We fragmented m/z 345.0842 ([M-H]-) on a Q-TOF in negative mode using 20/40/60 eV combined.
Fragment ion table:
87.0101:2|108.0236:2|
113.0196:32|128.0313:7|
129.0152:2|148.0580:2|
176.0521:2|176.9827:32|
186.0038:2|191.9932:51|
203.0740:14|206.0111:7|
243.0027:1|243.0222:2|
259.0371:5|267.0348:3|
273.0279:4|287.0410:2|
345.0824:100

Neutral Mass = 346.0911
Precursor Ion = C13H15F2N4O3S-
Fragments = 273.0279 C9H7F2N4O2S-, 206.0111 C7H6F2NO2S-, 191.9932 C6H4F2NO2S-, 176.9827 C6H3F2O2S-
Formula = C13H16F2N4O3S
Rdbe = 7
Groups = alcohol, sulfonamide, benzene ring, aryl fluoride
Smiles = C(C)C(O)Cn1cc(CNS(=O)(=O)c2ccc(F)c(F)c2)nn1
